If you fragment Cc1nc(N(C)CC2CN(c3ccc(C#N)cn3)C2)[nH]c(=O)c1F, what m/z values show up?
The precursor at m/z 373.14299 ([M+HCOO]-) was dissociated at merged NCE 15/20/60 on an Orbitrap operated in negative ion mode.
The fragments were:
Dominant [over 30%]: m/z 196.08821 327.13740
Intermediate [5 to 30%]: m/z 118.04039 156.05701
Minor [up to 5%]: m/z 91.02948 127.03059 166.04120
